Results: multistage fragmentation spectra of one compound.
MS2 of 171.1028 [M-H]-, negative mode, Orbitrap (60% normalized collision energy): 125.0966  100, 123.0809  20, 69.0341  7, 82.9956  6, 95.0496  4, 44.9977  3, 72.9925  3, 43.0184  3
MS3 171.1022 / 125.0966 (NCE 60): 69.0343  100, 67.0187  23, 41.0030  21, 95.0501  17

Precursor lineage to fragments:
C9H15O3-, minus CH2O2 gives C8H13O-
What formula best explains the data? C9H16O3. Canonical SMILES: O=C(O)C(O)CC1CCCCC1.
